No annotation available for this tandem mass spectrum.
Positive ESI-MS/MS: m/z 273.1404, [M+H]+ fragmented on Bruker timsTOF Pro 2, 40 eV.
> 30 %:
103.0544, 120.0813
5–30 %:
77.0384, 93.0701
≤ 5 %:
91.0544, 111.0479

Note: [M+H]+ assumed; M = 273.1404 - 1.0073 = 272.1331 Da.
Within 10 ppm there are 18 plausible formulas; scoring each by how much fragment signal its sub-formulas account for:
C13H18F2N2O2 -1.9 ppm, 100%
C16H17FN2O +2.3 ppm, 100%
C9H14F2N8 +8.0 ppm, 100%
C11H20N4O2S +8.9 ppm, 100%
Fragment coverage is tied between C16H17FN2O and C9H14F2N8; the assignment is C16H17FN2O (+2.3 ppm, RDBE 9).
Main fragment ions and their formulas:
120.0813 C8H10N+, loss of C8H8FNO; phenylalanine immonium
111.0479 C6H6FN+, loss of C10H12NO
103.0544 C8H7+, loss of C8H11FN2O
93.0701 C7H9+, loss of C9H9FN2O
91.0544 C7H7+, loss of C9H11FN2O; benzyl/tropylium
77.0384 C6H5+, loss of C10H13FN2O; phenyl
Which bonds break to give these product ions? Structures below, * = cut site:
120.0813 *C(N)Cc1ccccc1
111.0479 *N(*)c1ccc(F)cc1
103.0544 *C(*)Cc1ccccc1
93.0701 *Cc1ccccc1
Answer: C16H17FN2O, C(N)(Cc1ccccc1)C(=O)N(C)c1ccc(F)cc1
